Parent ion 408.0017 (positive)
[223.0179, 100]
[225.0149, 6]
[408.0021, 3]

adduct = [M+H]+
neutral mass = 406.9939
formula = C16H14BrN3O3S
smiles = Cc1cc(NC(=O)c2nc(S(C)(=O)=O)n3ccccc23)ccc1Br
instrument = Bruker timsTOF Pro 2
collision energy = 20 eV
ccs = 190.1
